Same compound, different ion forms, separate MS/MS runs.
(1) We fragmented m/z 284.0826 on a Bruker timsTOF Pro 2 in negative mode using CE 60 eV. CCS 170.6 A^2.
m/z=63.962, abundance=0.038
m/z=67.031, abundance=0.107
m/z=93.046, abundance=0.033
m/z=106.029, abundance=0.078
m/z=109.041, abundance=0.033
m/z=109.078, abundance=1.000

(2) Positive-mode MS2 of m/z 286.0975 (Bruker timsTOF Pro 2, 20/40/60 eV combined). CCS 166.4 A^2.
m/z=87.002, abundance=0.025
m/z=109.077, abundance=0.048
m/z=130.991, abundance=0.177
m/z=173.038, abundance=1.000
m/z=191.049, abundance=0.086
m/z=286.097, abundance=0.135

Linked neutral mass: 285.0899 from 284.0826 as [M-H]-; 285.0902 from 286.0975 as [M+H]+
Question: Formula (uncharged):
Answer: C10H15N5O3S
Question: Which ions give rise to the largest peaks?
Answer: from the [M-H]- precursor, 109.078 C6H9N2-; 93.046 C5H5N2-; 67.031 C3H3N2-; 63.962 O2S-
Question: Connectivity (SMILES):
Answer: CCc1nc(NS(=O)(=O)c2cn(C(C)C)cn2)no1
